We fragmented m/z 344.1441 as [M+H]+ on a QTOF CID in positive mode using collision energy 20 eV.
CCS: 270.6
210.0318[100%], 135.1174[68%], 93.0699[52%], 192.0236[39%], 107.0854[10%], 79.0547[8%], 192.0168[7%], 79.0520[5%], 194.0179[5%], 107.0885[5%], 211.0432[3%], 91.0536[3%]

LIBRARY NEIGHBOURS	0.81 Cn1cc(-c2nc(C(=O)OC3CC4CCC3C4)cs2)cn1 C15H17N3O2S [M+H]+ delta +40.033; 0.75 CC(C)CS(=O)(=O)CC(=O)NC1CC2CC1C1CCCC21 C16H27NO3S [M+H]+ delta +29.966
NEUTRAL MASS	343.1354
CANDIDATE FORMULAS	C12H27Cl2N5S (+1.2 ppm), C10H17F4N7O2 (-3.4 ppm), C18H21N3O2S (+4.0 ppm), C14H27ClFNO3S (-4.7 ppm); 56 CHNOPSFCl formulas within 10 ppm
FORMULA	C18H21N3O2S
FRAGMENTS	210.0318 C8H8N3O2S+, 135.1174 C10H15+, 93.0699 C7H9+
SMILES	Cn1cc(-c2nc(C(=O)OCC3=CCC4CC3C4(C)C)cs2)cn1
